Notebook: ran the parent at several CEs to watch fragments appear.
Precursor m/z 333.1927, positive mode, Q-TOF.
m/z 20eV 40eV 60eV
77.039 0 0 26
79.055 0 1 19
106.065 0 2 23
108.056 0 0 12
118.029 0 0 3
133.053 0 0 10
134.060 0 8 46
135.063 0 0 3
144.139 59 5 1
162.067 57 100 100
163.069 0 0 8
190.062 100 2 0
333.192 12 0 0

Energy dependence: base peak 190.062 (C9H8N3O2+) at low CE -> 162.067 (C8H8N3O+) at high CE.
- Precursor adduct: [M+H]+
- Formula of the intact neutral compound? C17H24N4O3
- Predicted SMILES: Cc1[nH]c2ccnn2c(=O)c1CC(=O)N1CCOCC1CC(C)C
- Best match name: 5-methyl-6-{2-[3-(2-methylpropyl)morpholin-4-yl]-2-oxoethyl}-4H,7H-pyrazolo[1,5-a]pyrimidin-7-one
